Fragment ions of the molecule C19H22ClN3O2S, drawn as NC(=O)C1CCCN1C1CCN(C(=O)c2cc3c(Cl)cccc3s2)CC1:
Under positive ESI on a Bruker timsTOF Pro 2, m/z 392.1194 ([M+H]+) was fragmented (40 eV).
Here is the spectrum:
- +++ [over 30%]: 110.097 [C7H12N+] / 194.967 [C9H4ClOS+]
- ++ [5 to 30%]: 278.040 [C14H13ClNOS+]
- + [up to 5%]: 70.066 [C4H8N+] / 166.972 [C8H4ClS+] / 180.988
